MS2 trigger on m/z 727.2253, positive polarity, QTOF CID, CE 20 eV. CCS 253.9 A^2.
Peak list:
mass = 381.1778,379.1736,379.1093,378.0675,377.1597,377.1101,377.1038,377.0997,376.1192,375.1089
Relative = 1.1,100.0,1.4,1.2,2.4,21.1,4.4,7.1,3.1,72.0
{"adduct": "[2M+Na]+", "formula": "C17H21ClN2O4"}
